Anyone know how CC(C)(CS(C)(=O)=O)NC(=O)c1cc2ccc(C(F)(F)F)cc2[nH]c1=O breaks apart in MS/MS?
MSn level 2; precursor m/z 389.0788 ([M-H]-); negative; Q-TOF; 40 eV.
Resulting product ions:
30-100% at m/z 78.986, 212.033, 255.040, 295.070, 309.087.
5-30% at m/z 93.002, 237.028, 279.076, 389.080.
0-5% at m/z 63.963, 238.048.
